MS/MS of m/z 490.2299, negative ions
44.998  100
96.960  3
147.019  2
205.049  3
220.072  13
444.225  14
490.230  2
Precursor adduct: [M+HCOO]-. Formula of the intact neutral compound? C22H31N5O5. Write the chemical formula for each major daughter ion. 444.225 C22H30N5O5-, 220.072 C10H10N3O3-, 205.049 C9H7N3O3-. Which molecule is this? 1-[3-(3,4-DIMETHOXYPHENYL)-1,2,4-OXADIAZOL-5-YL]-N-[2-(MORPHOLIN-4-YL)ETHYL]PIPERIDINE-4-CARBOXAMIDE. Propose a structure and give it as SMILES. c1(N2CCC(C(=O)NCCN3CCOCC3)CC2)nc(-c2ccc(OC)c(OC)c2)no1. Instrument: Orbitrap ID-X. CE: stepped or merged NCE 15/20/60.
